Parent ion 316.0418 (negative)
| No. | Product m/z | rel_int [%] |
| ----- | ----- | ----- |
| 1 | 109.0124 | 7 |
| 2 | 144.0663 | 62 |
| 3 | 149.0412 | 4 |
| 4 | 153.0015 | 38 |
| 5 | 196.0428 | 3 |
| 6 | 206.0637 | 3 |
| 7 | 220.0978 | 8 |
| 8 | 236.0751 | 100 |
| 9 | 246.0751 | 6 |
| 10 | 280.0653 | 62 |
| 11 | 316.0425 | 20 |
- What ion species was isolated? [M-H]-
- What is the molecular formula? C13H16ClNO4S
- Label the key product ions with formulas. 280.0653 C13H14NO4S-; 236.0751 C12H14NO2S-; 144.0663 C6H10NO3-; 109.0124 C6H5S-
- Identify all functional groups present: carboxylic acid, amide, morpholine, thiophene, aryl chloride
- Compound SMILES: CC(C(=O)N1CCOC(CC(=O)O)C1)c1ccc(Cl)s1
- MS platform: Bruker timsTOF Pro 2
- Collision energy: 20 eV
- CCS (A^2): 171.9
